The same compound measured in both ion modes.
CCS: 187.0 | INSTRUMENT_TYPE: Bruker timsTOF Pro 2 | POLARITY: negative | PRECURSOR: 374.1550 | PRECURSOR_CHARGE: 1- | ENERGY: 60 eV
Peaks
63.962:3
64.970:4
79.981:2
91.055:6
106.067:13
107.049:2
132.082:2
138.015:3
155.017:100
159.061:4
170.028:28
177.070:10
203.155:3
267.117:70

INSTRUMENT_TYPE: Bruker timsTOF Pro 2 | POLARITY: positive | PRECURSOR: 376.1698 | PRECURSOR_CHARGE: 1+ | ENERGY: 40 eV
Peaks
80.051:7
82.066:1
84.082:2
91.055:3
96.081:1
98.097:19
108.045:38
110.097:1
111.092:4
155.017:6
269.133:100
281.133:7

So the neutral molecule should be 375.1623 from 374.1550 as [M-H]-, 375.1625 from 376.1698 as [M+H]+.
formula	C19H25N3O3S
fragments	from the [M+H]+ precursor, 281.133 C14H21N2O2S+; 269.133 C13H21N2O2S+; 108.045 C6H6NO+; 98.097 C6H12N+; 80.051 C5H6N+
name	N-({1-[(3-hydroxypyridin-2-yl)methyl]piperidin-3-yl}methyl)-4-methylbenzene-1-sulfonamide
smiles	Cc1ccc(S(=O)(=O)NCC2CCCN(Cc3ncccc3O)C2)cc1
